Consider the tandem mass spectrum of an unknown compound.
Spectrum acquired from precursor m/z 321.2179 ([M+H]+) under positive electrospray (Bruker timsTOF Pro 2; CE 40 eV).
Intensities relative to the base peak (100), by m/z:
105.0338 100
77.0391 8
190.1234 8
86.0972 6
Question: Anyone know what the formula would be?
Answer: C18H28N2O3
Question: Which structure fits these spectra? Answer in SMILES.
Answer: CCC(C)C(NC(=O)c1ccccc1)C(=O)NCC(C)(O)CC
